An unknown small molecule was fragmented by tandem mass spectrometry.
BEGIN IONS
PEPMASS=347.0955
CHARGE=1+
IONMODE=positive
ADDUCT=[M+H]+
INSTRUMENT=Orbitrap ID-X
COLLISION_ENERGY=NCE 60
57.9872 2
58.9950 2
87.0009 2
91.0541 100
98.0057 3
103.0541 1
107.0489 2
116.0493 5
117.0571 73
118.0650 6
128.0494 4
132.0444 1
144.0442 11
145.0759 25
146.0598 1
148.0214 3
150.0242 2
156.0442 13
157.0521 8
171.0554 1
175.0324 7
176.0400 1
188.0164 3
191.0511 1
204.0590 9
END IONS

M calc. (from [M+H]+): 347.0955 - 1.0073 = 346.0882 Da
Tolerance 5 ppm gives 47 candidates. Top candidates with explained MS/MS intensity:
C9H12F2N10OS -0.6 ppm, 100%
C19H14N4OS -1.8 ppm, 100%
C11H16ClFN8S -2.6 ppm, 99%
Tied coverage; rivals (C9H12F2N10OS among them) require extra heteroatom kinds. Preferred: C19H14N4OS, -1.8 ppm, RDBE 15.
Annotated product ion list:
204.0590 C10H10N3S+, loss of C9H5NO
175.0324 C9H7N2S+, loss of C10H8N2O
157.0521 C10H7NO+, loss of C9H8N3S
156.0442 C10H6NO+, loss of C9H9N3S
144.0442 C9H6NO+, loss of C10H9N3S
117.0571 C8H7N+, loss of C11H8N3OS
91.0541 C7H7+, loss of C12H8N4OS; benzyl/tropylium
Assigned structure c1ccc(Cc2nnc3n2N=C(c2cc4ccccc4o2)CS3)cc1; molecular formula C19H14N4OS.
